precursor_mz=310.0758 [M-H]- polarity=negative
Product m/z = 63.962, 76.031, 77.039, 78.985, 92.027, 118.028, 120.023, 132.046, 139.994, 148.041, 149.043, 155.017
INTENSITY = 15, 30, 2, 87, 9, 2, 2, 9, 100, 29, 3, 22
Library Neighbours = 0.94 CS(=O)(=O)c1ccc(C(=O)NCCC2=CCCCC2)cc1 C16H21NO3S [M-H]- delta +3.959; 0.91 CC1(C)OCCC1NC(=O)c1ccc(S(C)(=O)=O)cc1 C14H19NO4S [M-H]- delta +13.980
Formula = C14H17NO5S
Precursor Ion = C14H16NO5S-
Smiles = CC1(C(=O)O)CCN(C(=O)c2ccc(S(C)(=O)=O)cc2)C1
Name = 1-(4-methanesulfonylbenzoyl)-3-methylpyrrolidine-3-carboxylic acid
Instrument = Bruker timsTOF Pro 2
Collision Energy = 60 eV
Ccs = 180.6
